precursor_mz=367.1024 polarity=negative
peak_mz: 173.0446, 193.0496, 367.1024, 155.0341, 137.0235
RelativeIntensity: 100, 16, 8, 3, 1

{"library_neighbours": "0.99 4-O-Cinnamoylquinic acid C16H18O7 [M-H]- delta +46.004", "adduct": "[M-H]-", "formula": "C17H20O9", "class": "Organooxygen compounds / Alcohols and polyols", "np_class": "Shikimates and Phenylpropanoids > Phenylpropanoids (C6-C3)", "groups": "carboxylic acid; ester; phenol; alcohol; methoxy; benzene ring", "smiles": "COc1cc(C=CC(=O)OC2C(O)CC(O)(C(=O)O)CC2O)ccc1O", "name": "4-Feruloylquinic acid", "reported_from": "Coffea canephora, Coffea arabica", "instrument": "Orbitrap ID-X", "collision_energy": "NCE 20"}
